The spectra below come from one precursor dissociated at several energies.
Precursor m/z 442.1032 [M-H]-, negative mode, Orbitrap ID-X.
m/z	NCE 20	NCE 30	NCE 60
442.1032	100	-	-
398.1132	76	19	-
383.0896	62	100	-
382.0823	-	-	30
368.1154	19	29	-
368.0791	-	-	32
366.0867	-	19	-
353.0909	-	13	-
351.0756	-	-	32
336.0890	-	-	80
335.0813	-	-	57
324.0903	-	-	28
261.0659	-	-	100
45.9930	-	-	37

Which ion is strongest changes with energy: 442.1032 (C24H16N3O6-) at the low end, 261.0659 (C16H9N2O2-) at the high end.
Fragments: 398.1132 C23H16N3O4-, 382.0823 C22H12N3O4-, 368.1154 C23H16N2O3-, 368.0791 C22H12N2O4-, 366.0867 C22H12N3O3-, 353.0909 C22H13N2O3-, 335.0813 C22H11N2O2-, 261.0659 C16H9N2O2-
Formula: C24H17N3O6
Smiles: COc1ccc2nc(C=Cc3cccc([N+](=O)[O-])c3)n(-c3ccc(C(=O)O)cc3)c(=O)c2c1
Name: QNZ46
